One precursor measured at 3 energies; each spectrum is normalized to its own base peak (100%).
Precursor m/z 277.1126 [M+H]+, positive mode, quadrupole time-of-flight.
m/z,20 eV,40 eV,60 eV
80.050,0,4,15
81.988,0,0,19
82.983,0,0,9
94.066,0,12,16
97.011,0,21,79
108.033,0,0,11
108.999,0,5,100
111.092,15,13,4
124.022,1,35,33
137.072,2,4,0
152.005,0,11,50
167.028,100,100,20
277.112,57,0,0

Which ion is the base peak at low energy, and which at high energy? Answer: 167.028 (C7H7N2OS+) and 108.999 (C5H3NS+), respectively.
{"fragments": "167.028 C7H7N2OS+, 152.005 C6H4N2OS+, 124.022 C6H6NS+, 111.092 C6H11N2+, 108.999 C5H3NS+, 108.033 C5H4N2O+, 94.066 C6H8N+, 80.050 C5H6N+", "formula": "C13H16N4OS", "smiles": "CSc1ccc(NC(=O)N2CCC(C#N)CC2)nc1"}
